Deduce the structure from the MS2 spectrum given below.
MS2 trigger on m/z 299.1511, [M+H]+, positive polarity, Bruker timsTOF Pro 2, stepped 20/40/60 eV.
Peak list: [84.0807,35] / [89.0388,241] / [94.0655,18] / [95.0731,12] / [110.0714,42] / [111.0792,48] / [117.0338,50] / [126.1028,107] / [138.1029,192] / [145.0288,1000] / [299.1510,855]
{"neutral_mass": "298.1430", "precursor_ion": "C16H19N4O2+", "fragments": "145.0288 C9H5O2+, 138.1029 C7H12N3+, 126.1028 C6H12N3+, 117.0338 C8H5O+, 110.0714 C5H8N3+, 89.0388 C7H5+", "formula": "C16H18N4O2", "rdbe": "10", "groups": "amide, benzene ring, furan", "smiles": "CC(C)c1nnc(CNC(=O)c2coc3ccccc23)n1C"}
